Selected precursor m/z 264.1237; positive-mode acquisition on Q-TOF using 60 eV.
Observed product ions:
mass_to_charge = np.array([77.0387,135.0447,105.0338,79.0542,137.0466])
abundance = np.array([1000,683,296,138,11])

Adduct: [M+H]+
Formula: C14H17NO4
Rdbe: 7
Smiles: c1c(CN(C)C(=O)C2CCCO2)ccc2c1OCO2
